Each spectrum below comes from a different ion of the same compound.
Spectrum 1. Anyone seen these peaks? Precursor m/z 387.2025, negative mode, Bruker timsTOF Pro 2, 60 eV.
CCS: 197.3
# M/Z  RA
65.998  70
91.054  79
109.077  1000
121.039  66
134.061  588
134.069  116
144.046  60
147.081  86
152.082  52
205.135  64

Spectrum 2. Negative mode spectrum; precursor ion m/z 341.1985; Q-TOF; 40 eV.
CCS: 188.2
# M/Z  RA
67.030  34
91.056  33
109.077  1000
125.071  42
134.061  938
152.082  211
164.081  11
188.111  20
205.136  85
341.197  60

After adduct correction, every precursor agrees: 342.2043 from 387.2025 as [M+HCOO]-, 342.2058 from 341.1985 as [M-H]-.
Question: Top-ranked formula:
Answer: C19H26N4O2
Question: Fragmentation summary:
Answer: from the [M-H]- precursor, 205.136 C12H17N2O-, 152.082 C7H10N3O-, 134.061 C8H8NO-, 125.071 C6H9N2O-, 109.077 C6H9N2-
Question: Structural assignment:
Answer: CCCn1cc(C(=O)NC(C)C(C)NC(=O)c2ccccc2C)cn1
